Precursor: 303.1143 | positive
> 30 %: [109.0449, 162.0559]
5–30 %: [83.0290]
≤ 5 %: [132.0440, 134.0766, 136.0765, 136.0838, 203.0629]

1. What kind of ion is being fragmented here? [M+H]+
2. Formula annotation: C16H15FN2O3
3. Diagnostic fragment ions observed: 109.0449 = fluorobenzyl
4. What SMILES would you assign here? O(C)c1ccc(NC(=O)C(=O)NCc2ccc(F)cc2)cc1
5. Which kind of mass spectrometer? Bruker timsTOF Pro 2
6. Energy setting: 40 eV
7. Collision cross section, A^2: 165.6
